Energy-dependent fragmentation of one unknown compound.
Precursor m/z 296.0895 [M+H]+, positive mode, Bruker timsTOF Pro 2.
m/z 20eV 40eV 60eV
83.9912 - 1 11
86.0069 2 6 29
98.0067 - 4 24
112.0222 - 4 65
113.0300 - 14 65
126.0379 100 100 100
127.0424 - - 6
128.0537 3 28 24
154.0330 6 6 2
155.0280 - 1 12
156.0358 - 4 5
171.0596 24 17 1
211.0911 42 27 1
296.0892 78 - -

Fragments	211.0911 C10H15N2OS+; 171.0596 C7H11N2OS+; 155.0280 C6H7N2OS+; 128.0537 C6H10NS+; 126.0379 C6H8NS+; 113.0300 C5H7NS+; 112.0222 C5H6NS+; 86.0069 C3H4NS+
Formula	C13H17N3OS2
Smiles	CC(C)c1ncc(C(=O)NC(C)(C)c2nccs2)s1
